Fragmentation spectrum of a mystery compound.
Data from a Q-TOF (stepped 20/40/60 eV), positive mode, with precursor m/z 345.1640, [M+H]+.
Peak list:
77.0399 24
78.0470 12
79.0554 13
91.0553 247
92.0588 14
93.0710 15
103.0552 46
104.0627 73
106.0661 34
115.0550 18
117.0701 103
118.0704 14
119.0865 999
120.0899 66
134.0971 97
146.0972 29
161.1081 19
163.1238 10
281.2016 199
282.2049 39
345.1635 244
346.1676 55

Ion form [M+H]+; neutral M computed as 345.1640 - 1.0073 = 344.1567.
How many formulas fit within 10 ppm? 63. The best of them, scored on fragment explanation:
C16H25FN2O3S -0.8 ppm, 96%
C19H24N2O2S +2.5 ppm, 96%
C10H21N10O2P -5.6 ppm, 88%
C11H21ClN10O -6.1 ppm, 87%
Coverage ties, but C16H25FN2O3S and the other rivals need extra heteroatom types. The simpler C19H24N2O2S is right (+2.5 ppm; RDBE 9).
Sub-formulas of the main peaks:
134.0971 C9H12N+, loss of C10H13NO2S
119.0865 C9H11+, loss of C10H14N2O2S
117.0701 C9H9+, loss of C10H16N2O2S
106.0661 C7H8N+, loss of C12H17NO2S
104.0627 C8H8+, loss of C11H17N2O2S
103.0552 C8H7+, loss of C11H18N2O2S
91.0553 C7H7+, loss of C12H18N2O2S; benzyl/tropylium
Taken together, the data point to CCc1ccc(CS(=O)(=O)NCC2(c3ccccn3)CCC2)cc1 (C19H24N2O2S).
